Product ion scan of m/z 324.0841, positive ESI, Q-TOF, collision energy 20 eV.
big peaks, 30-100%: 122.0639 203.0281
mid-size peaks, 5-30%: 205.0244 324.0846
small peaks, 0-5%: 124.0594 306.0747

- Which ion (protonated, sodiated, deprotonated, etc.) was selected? [M+H]+
- Exact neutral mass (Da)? 323.0762
- Formula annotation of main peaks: 306.0747 C14H16N3OS2+, 203.0281 C10H7N2OS+, 122.0639 C4H12NOS+
- m/z 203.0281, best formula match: C10H7N2OS+
- Which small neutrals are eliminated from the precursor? H2O (water) to 306.0747
- Give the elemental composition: C14H17N3O2S2
- Ring/double-bond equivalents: 8
- Substructure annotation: urea; benzene ring
- Annotation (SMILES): c1(-c2ccccc2)cc(NC(=O)NC(C)CS(C)=O)sn1
